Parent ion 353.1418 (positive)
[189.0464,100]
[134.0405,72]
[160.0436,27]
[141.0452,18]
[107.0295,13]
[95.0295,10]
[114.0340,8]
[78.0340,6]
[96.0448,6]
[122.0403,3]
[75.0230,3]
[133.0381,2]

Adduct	[M+H]+
Candidate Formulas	C19H17FN4O2 (+2.8 ppm), C13H24F4O4S (+3.9 ppm), C16H18F6N2 (-8.2 ppm); 80 CHNOPSFCl formulas within 10 ppm
Formula	C19H17FN4O2
Smiles	c1ccc(-n2ccc(C(=O)N3CCC(Oc4ccccn4)C3)n2)c(F)c1
Instrument	Bruker timsTOF Pro 2
Collision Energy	60 eV
Ccs	184.2
